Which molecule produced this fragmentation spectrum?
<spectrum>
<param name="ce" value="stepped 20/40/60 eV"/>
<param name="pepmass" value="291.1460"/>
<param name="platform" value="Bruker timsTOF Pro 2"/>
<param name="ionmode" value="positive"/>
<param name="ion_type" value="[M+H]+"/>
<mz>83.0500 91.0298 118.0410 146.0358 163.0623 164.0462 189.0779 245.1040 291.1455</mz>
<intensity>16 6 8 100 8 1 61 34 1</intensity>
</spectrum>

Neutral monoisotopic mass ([M+H]+): 291.1460 - 1.0073 = 290.1387 Da
Candidates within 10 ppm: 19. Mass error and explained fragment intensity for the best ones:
C11H19FN4O4 -1.1 ppm, 100%
C14H18N4O3 +2.9 ppm, 100%
C8H19N8O2P +6.4 ppm, 100%
Coverage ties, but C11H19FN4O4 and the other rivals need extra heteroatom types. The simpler C14H18N4O3 is right (+2.9 ppm; RDBE 8).
Which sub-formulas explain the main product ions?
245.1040 C12H13N4O2+, loss of ethanol (C2H6O)
189.0779 C9H9N4O+, loss of C5H10O2
163.0623 C7H7N4O+, loss of C7H12O2
146.0358 C7H4N3O+, loss of C7H15NO2
118.0410 C6H4N3+, loss of C8H15NO3
83.0500 C5H7O+, loss of C9H12N4O2
Cleavage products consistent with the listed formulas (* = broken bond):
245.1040 *C(=O)C(C)C(C)NC(=O)c1cc2ncccn2n1
189.0779 *C(C)NC(=O)c1cc2ncccn2n1
163.0623 *NC(=O)c1cc2ncccn2n1
146.0358 *C(=O)c1cc2ncccn2n1
So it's CCOC(=O)C(C)C(C)NC(=O)c1cc2ncccn2n1, which fits C14H18N4O3.
